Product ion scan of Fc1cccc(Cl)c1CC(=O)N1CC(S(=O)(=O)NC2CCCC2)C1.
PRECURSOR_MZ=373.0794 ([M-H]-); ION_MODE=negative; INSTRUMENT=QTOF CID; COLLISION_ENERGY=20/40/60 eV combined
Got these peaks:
143.0072, int 198
148.0444, int 212
150.0116, int 38
164.9990, int 79
166.0072, int 149
178.0069, int 79
203.0867, int 999
204.0226, int 34
289.1119, int 410
373.0801, int 657
